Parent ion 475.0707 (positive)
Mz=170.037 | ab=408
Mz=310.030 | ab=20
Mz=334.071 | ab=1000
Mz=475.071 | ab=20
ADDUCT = [M+H]+
NEUTRAL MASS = 474.0652
CANDIDATE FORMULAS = C15H30Cl2FO5PS2 (+0.2 ppm), C15H16ClFN8O5S (-0.6 ppm), C24H16ClN4O3P (-3.0 ppm), C22H19ClN2O6S (-3.8 ppm), C11H24ClFN4O9S2 (-4.9 ppm); 245 CHNOPSFCl formulas within 5 ppm
FORMULA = C22H19ClN2O6S
FRAGMENTS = 170.037 C8H9ClNO+
RDBE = 14
GROUPS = amide; methoxy; aniline nitrogen; sulfonamide; benzene ring; aryl chloride
SMILES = c1ccccc1S(=O)(=O)N(CC(=O)Nc1ccc2c(c1)OCO2)c1cc(Cl)ccc1OC
INSTRUMENT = Orbitrap ID-X
COLLISION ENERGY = NCE 15
